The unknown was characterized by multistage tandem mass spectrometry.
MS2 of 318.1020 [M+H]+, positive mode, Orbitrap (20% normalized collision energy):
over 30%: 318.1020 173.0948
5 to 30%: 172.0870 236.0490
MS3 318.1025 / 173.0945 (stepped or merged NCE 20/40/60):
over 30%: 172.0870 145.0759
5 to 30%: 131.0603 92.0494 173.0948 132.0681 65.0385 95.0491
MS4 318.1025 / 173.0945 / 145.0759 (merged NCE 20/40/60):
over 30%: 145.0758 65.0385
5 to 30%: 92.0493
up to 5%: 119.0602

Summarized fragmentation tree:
C14H16N5O2S+, minus C4H5N2O2S gives C10H11N3+, minus CH2N gives C9H9N2+
FORMULA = C14H15N5O2S
SMILES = O=S(=O)(Nc1cc(C)nn1-c1ccccc1)c1cnn(C)c1
